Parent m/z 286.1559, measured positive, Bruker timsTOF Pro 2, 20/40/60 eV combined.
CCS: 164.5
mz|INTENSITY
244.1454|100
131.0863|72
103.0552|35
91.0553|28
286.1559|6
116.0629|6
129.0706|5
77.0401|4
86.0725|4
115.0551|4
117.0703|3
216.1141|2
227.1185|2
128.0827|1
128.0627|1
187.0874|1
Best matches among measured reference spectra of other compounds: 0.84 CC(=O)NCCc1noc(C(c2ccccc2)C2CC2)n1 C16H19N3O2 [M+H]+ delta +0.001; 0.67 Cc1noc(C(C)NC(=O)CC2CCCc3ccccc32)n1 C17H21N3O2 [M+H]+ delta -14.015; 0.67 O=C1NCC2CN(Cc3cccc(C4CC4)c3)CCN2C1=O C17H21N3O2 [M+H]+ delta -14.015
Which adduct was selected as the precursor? [M+H]+
Possible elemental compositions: C14H24NO3P (-2.7 ppm), C16H19N3O2 (+3.1 ppm), C15H24ClNO2 (-3.3 ppm), C11H25FNO4P (-6.7 ppm); 20 CHNOPSFCl formulas within 10 ppm
Predicted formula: C16H19N3O2
What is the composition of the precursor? C16H20N3O2+
Mass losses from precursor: C2H2O (ketene) to 244.1454
Indicative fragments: 77.0401 = phenyl
What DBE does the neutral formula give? 9
Q: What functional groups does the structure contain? amide, benzene ring
What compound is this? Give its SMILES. CC(=O)NCCc1noc(C2(c3ccccc3)CCC2)n1
